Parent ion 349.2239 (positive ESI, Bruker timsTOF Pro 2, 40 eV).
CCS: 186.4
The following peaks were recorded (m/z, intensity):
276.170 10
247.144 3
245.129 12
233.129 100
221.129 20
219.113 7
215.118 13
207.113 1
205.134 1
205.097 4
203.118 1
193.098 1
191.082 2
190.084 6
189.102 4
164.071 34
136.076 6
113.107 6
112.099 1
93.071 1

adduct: [M+H]+
precursor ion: C18H29N4O3+
formula: C18H28N4O3
smiles: CCNC(=O)CN1CCCN(C(=O)c2cc(O)nc(C(C)C)c2)CC1
